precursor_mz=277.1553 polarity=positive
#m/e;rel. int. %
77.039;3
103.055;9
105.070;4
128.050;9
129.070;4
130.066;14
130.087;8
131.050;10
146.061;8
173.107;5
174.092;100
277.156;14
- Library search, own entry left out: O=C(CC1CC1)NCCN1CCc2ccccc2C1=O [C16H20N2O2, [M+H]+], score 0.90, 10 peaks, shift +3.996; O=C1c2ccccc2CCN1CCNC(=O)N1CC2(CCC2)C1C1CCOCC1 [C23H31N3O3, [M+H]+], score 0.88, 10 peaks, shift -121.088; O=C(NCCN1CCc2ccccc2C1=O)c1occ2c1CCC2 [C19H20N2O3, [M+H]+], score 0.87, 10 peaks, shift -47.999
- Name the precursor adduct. [M+H]+
- What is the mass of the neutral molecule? 276.1474
- Possible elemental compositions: C12H21FN2O4 (-1.9 ppm), C15H20N2O3 (+2.3 ppm), C13H22F2N2S (+3.1 ppm), C15H20F4 (-7.6 ppm); 14 CHNOPSFCl formulas within 10 ppm
- Formula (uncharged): C15H20N2O3
- Fragment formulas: 174.092 C11H12NO+; 131.050 C9H7O+; 130.066 C9H8N+; 128.050 C9H6N+; 103.055 C8H7+
- If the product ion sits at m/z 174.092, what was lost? C4H9NO2
- List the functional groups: amide; lactam; benzene ring
- Assigned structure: CCOCC(=O)NCCN1CCc2ccccc2C1=O
- Which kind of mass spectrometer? Bruker timsTOF Pro 2
- CE: 20/40/60 eV combined
- Collision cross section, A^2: 164.8
